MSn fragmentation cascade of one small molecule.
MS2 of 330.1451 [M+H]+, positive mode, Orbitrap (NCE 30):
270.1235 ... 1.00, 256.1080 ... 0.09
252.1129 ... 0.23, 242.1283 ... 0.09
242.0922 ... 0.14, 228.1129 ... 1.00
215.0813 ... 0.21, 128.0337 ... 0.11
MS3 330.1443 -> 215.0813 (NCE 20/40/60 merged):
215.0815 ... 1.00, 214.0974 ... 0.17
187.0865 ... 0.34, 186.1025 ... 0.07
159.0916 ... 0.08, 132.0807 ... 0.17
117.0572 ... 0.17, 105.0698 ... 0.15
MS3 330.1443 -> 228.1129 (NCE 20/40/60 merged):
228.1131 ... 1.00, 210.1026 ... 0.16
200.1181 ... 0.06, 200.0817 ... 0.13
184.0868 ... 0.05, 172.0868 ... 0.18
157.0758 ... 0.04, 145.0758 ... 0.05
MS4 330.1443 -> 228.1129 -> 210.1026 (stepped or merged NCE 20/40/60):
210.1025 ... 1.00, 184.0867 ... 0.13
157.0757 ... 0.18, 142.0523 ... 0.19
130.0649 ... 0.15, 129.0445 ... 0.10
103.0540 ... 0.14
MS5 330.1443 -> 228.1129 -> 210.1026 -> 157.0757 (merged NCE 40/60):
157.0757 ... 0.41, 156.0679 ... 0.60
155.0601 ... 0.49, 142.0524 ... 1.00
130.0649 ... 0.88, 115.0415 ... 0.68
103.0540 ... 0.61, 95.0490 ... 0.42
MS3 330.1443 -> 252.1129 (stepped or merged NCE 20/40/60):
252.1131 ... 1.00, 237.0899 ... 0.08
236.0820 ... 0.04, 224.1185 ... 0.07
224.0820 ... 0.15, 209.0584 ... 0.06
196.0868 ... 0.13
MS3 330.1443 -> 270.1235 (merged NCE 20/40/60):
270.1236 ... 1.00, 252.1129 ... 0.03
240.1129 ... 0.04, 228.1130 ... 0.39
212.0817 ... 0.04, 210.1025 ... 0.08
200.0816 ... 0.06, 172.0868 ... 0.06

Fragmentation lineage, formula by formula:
C17H20N3O4+ -(C5H9NO2)-> C12H11N2O2+
C17H20N3O4+ -(C4H6O3)-> C13H14N3O+ -(H2O)-> C13H12N3+ -(C3H3N)-> C10H9N2+
C17H20N3O4+ -(C2H6O3)-> C15H14N3O+
C17H20N3O4+ -(C2H4O2)-> C15H16N3O2+
FORMULA: C17H19N3O4
SMILES: COCC(=O)N1CCCc2ccc(NC(=O)c3cc(C)on3)cc21
